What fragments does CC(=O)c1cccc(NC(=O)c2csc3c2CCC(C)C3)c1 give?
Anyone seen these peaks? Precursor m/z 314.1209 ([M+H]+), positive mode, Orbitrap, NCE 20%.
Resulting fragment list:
97.010	5	C5H5S+
153.073	89	C9H13S+
162.055	11	C9H8NO2+
179.052	17	C10H11OS+
314.120	100	C18H20NO2S+
